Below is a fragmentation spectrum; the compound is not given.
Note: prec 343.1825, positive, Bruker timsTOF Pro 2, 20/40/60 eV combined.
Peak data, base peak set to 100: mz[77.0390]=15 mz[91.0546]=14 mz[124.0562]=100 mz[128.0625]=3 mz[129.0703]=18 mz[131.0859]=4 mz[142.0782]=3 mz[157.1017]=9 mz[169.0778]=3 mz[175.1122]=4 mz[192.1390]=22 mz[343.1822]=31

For [M+H]+ the neutral molecule weighs 343.1825 - 1.0073 = 342.1752.
Within 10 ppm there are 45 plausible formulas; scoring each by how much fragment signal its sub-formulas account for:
C13H23FN8S +0.5 ppm, 100%
C17H24F2N2O3 -0.8 ppm, 100%
C20H23FN2O2 +2.5 ppm, 100%
Explained-intensity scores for C20H23FN2O2 and C13H23FN8S are indistinguishable; the molecular formula is C20H23FN2O2 (+2.5 ppm, RDBE 10).
Product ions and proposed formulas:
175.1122 C12H15O+, loss of C8H9FN2O
157.1017 C12H13+, loss of C8H11FN2O2
131.0859 C10H11+, loss of C10H13FN2O2
129.0703 C10H9+, loss of C10H15FN2O2
124.0562 C7H7FN+, loss of C13H17NO2
91.0546 C7H7+, loss of C13H17FN2O2
77.0390 C6H5+, loss of C14H19FN2O2; phenyl
Substructure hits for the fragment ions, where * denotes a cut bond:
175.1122 *CC1(c2ccccc2)CCOCC1
124.0562 *CNc1ccccc1F
77.0390 *c1ccccc1
Solution: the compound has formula C20H23FN2O2 and SMILES N(CC1(c2ccccc2)CCOCC1)C(=O)CNc1ccccc1F.
